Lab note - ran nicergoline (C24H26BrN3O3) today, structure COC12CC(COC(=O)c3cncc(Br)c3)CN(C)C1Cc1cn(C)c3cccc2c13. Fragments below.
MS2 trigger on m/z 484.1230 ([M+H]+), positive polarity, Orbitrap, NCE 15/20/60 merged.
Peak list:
168.081 296
170.096 170
181.089 206
182.097 878
196.100 414
205.089 226
206.097 151
208.112 325
211.123 778
220.112 330
221.108 753
223.124 311
235.124 731
236.131 449
251.155 652
452.097 999
